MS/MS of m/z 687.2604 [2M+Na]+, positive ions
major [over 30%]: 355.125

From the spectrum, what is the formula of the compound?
C15H19F3N2O3
RDBE:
6
Which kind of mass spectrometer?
Bruker timsTOF Pro 2
CE:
20 eV
CCS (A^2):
244.4
